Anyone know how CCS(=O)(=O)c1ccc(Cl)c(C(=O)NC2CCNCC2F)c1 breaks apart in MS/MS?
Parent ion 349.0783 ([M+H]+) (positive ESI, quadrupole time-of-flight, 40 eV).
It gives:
m/z (Th);Height
230.9890;100
82.0657;51
202.9574;33
137.9873;9
80.0498;5
Ion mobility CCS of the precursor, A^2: 185.2
